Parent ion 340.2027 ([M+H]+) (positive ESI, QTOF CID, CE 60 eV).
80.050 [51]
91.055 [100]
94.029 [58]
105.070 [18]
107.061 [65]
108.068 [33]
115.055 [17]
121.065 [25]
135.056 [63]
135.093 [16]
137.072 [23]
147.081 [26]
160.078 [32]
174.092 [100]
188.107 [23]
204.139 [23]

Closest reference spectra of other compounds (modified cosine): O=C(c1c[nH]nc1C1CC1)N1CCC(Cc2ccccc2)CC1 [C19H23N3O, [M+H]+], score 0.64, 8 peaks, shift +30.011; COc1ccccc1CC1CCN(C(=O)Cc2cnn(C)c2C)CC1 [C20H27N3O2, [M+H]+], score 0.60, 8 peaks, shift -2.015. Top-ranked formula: C20H25N3O2. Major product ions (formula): 174.092 C11H12NO+, 135.056 C7H7N2O+, 107.061 C6H7N2+, 91.055 C7H7+, 80.050 C5H6N+. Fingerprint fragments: 91.055 = benzyl/tropylium. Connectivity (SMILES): COc1ccccc1C1CCC(C)CN1C(=O)c1cnc(C)nc1C.
